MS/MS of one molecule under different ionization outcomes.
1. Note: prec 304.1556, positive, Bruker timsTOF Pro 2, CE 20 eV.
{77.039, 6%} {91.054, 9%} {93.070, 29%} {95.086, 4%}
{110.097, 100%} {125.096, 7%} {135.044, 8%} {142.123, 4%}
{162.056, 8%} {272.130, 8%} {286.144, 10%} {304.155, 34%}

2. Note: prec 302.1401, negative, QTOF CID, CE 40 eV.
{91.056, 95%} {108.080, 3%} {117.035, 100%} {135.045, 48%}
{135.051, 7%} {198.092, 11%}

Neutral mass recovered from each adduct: 303.1483 from 304.1556 as [M+H]+, 303.1474 from 302.1401 as [M-H]-.
Which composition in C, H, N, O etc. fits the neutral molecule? C17H21NO4. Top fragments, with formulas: from the [M-H]- precursor, 198.092 C13H12NO-; 135.045 C8H7O2-; 117.035 C8H5O-; 91.056 C7H7-. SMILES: COC1CC(NC(=O)Cc2cccc(C(=O)O)c2)C12CCC2. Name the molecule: 3-[({3-methoxyspiro[3.3]heptan-1-yl}carbamoyl)methyl]benzoic acid.
